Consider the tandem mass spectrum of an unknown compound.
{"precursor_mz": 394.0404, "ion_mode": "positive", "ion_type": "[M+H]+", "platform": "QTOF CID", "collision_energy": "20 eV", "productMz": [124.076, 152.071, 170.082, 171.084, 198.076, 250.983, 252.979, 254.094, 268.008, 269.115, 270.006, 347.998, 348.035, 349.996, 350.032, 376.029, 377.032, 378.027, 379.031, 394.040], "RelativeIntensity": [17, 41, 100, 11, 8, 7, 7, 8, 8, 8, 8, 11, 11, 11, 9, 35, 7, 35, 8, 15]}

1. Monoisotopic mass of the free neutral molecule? 393.0324
2. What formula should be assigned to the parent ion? C16H17BrN3O4+
3. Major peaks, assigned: 376.029 C16H15BrN3O3+; 348.035 C15H15BrN3O2+; 347.998 C14H11BrN3O3+; 269.115 C15H15N3O2+; 254.094 C14H12N3O2+; 170.082 C8H12NO3+; 152.071 C8H10NO2+; 124.076 C7H10NO+
4. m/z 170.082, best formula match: C8H12NO3+
5. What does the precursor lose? H2O (water) to 376.029, CH2O2 (formic acid (or H2O + CO)) to 348.035
6. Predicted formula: C16H16BrN3O4
7. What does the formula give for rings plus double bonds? 10
8. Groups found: carboxylic acid; amide; benzene ring; aryl bromide
9. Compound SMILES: CC(NC(=O)C1(C(=O)O)CCC1)c1nc(-c2ccc(Br)cc2)no1
10. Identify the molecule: 1-({1-[3-(4-bromophenyl)-1,2,4-oxadiazol-5-yl]ethyl}carbamoyl)cyclobutane-1-carboxylic acid
